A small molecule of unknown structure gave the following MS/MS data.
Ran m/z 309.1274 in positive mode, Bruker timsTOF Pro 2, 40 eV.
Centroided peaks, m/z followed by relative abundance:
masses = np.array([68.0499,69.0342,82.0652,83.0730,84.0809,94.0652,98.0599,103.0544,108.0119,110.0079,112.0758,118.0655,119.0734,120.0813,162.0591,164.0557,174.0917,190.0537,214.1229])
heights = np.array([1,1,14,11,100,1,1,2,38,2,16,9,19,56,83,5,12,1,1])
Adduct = [M+H]+
Formula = C15H20N2O3S
Name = 1-(1-methanesulfonylpiperidine-4-carbonyl)-2,3-dihydro-1H-indole
Smiles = C(=O)(C1CCN(S(C)(=O)=O)CC1)N1CCc2ccccc21
